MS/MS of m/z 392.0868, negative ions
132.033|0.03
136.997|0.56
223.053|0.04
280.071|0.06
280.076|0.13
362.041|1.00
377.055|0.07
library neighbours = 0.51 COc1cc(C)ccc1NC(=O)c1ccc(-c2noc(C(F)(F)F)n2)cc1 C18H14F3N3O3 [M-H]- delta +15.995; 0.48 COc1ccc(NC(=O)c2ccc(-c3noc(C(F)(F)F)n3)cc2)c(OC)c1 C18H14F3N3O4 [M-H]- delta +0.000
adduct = [M-H]-
candidate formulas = C18H14F3N3O4 (+1.1 ppm), C15H22Cl2FN5S (-4.1 ppm), C9H17F6N3O7 (-7.6 ppm); 163 CHNOPSFCl formulas within 10 ppm
formula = C18H14F3N3O4
smiles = COc1ccc(OC)c(NC(=O)c2ccc(-c3noc(C(F)(F)F)n3)cc2)c1
instrument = Bruker timsTOF Pro 2
collision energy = 40 eV
ccs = 192.8
